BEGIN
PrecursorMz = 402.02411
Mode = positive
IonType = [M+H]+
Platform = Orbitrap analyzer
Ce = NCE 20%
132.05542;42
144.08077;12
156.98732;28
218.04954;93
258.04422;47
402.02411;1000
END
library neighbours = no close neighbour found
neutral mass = 401.0172
formula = C17H12ClN5OS2
precursor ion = C17H13ClN5OS2+
rdbe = 14
name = 2-[(4-chlorophenyl)sulfanyl]-N-(4-[1,2,4]triazolo[3,4-b][1,3,4]thiadiazol-6-ylphenyl)acetamide
smiles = c1cc(Cl)ccc1SCC(=O)Nc1ccc(-c2nn3cnnc3s2)cc1
